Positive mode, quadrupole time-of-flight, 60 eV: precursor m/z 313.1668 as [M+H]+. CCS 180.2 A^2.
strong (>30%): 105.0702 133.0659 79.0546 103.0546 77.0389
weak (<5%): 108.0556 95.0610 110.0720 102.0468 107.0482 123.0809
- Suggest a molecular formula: C17H20N4O2
- What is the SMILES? CCc1ccc(C(=O)NC2CCN(c3cnn(C)c3)C2=O)cc1
